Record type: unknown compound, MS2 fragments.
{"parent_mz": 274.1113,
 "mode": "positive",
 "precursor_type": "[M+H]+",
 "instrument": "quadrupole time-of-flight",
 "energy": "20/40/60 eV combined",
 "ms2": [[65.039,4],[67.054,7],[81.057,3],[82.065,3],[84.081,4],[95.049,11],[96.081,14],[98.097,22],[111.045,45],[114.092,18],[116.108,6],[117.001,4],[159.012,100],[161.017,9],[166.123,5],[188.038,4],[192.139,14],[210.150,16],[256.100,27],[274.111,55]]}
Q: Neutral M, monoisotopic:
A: 273.1035
Q: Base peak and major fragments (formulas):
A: 256.100 C12H18NO3S+; 159.012 C6H7O3S+; 114.092 C6H12NO+; 98.097 C6H12N+; 96.081 C6H10N+
Q: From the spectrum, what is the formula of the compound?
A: C12H19NO4S
Q: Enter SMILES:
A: Cc1cc(S(=O)(=O)N2CC(C)C(CO)C2)c(C)o1
Q: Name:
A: [(3S,4S)-1-[(2,5-dimethylfuran-3-yl)sulfonyl]-4-methylpyrrolidin-3-yl]methanol
